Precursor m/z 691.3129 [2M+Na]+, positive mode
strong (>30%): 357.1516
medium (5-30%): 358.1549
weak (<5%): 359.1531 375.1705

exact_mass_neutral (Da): 334.1617. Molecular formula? C14H21F3N4O2. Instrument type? Bruker timsTOF Pro 2. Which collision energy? 20 eV. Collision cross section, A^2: 254.6.
